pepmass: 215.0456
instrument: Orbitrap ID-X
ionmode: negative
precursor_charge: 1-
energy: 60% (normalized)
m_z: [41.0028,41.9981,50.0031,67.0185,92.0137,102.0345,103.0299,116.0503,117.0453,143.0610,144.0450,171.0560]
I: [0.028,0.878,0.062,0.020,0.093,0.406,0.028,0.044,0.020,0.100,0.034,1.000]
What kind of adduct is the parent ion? [M-H]-. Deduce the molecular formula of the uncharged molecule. C11H8N2O3. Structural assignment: O=C(O)c1ccc(-c2cccnc2)[nH]c1=O.
